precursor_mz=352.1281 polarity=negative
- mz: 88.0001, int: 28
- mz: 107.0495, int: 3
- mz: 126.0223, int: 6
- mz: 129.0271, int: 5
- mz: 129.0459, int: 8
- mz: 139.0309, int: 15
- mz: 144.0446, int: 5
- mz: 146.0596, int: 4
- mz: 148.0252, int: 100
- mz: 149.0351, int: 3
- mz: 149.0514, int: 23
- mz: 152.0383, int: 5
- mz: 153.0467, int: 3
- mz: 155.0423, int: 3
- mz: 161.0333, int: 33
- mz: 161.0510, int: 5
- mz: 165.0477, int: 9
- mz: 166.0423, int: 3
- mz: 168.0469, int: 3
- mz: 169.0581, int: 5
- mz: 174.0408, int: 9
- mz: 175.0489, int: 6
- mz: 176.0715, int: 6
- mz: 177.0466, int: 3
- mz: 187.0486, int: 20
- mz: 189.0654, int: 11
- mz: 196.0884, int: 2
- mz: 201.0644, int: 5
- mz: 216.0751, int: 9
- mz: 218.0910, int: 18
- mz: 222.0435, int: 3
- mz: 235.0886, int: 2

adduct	[M-H]-
candidate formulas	C17H18F3N3O2 (+0.8 ppm), C15H29ClNO2PS (+2.4 ppm), C12H19ClF3N7 (+3.2 ppm), C20H17F2N3O (+4.0 ppm), C12H16F5N7 (-9.5 ppm); 66 CHNOPSFCl formulas within 10 ppm
formula	C17H18F3N3O2
precursor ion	C17H17F3N3O2-
smiles	FC(F)(F)c1cnc(C2CCCN(C(=O)c3cccc(CO)c3)C2)[nH]1
instrument	Bruker timsTOF Pro 2
collision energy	60 eV
ccs	187.7
